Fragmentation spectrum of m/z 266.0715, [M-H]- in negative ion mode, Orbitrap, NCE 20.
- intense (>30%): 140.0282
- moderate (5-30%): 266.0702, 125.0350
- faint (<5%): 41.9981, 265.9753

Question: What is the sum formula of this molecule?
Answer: C10H13N5O2S
Question: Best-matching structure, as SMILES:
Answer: O=C(Nc1nc(C2CC2)ns1)NC1CCNC1=O
